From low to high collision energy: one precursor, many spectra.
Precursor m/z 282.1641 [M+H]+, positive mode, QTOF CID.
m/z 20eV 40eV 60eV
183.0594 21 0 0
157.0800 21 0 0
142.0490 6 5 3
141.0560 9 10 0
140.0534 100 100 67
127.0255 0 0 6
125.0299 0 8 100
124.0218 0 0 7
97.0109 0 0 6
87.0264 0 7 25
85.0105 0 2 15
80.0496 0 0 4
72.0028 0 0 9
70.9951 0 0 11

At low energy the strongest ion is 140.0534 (C7H10NS+), but at high energy 125.0299 (C6H7NS+) outgrows it.
Formula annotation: C14H23N3OS. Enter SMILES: O=C(NCC1(CC)CC1)NC(C)c1ncc(CC)s1.
